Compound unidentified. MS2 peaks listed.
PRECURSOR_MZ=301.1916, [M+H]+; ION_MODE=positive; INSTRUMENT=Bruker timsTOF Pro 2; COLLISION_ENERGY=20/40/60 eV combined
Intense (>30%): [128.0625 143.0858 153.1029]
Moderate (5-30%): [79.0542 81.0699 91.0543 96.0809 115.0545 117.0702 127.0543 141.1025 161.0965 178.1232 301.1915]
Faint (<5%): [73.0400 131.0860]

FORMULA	C18H24N2O2
SMILES	C1C=CCCC1NC(=O)NCC1CCOC1c1ccccc1
NAME	1-(cyclohex-3-en-1-yl)-3-{[(2S,3R)-2-phenyloxolan-3-yl]methyl}urea
